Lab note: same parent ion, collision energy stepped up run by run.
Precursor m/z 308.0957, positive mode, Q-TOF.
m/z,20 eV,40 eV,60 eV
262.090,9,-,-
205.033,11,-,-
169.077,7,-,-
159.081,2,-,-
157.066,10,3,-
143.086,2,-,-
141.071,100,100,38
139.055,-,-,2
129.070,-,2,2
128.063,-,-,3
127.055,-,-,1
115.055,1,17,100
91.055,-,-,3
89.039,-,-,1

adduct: [M+H]+
fragments: 205.033 C11H9O2S+, 141.071 C11H9+
formula: C15H17NO4S
smiles: Cc1ccc2ccccc2c1S(=O)(=O)N(C)C(C)C(=O)O
name: 2-(N-methyl-2-methylnaphthalene-1-sulfonamido)propanoic acid
